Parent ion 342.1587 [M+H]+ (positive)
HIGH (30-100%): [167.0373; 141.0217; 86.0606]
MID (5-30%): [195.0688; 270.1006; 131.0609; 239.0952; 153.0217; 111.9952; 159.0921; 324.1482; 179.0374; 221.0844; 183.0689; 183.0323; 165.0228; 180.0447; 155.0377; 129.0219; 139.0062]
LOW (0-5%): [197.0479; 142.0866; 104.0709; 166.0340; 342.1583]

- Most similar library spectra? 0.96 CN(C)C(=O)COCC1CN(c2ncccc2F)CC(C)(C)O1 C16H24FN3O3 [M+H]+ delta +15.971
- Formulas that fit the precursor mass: C11H21F2N5O5 (+1.0 ppm), C16H24ClN3O3 (+2.4 ppm), C16H27Cl2F2N (+7.5 ppm), C13H24FNO8 (+8.3 ppm), C12H20FN9S (-9.4 ppm); 44 CHNOPSFCl formulas within 10 ppm
- Composition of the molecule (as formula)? C16H24ClN3O3
- Report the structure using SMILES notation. O=C(COCC1CN(c2ncccc2Cl)CC(C)(C)O1)N(C)C
- Instrument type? Bruker timsTOF Pro 2
- CE: 40 eV
- Collision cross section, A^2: 175.4
